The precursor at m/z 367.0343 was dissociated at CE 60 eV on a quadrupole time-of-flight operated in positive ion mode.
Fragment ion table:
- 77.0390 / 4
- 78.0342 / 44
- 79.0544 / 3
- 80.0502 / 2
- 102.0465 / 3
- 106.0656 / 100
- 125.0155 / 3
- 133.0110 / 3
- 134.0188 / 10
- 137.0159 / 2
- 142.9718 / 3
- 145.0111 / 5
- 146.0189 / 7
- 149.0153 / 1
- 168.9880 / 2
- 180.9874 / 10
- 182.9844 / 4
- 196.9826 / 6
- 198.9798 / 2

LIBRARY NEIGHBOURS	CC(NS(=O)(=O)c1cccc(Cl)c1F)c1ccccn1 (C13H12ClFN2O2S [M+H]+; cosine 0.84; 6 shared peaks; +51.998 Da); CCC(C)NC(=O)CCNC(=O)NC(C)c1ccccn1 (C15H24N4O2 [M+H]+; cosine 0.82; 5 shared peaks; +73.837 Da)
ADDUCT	[M+H]+
CANDIDATE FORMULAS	C16H15ClN2O2S2 (+1.8 ppm), C24H5F3O (-6.1 ppm), C9H9F3N8OS2 (-6.2 ppm), C11H9F3N4O5S (+6.7 ppm), C17H12ClFO6 (-9.9 ppm); 177 CHNOPSFCl formulas within 10 ppm
FORMULA	C16H15ClN2O2S2
PRECURSOR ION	C16H16ClN2O2S2+
FRAGMENTS	180.9874 C9H6ClS+; 146.0189 C9H6S+; 145.0111 C9H5S+; 106.0656 C7H8N+; 78.0342 C5H4N+; 77.0390 C6H5+
SMILES	Cc1sc2ccc(Cl)cc2c1S(=O)(=O)NC(C)c1ccccn1
NAME	5-chloro-2-methyl-N-[1-(pyridin-2-yl)ethyl]-1-benzothiophene-3-sulfonamide
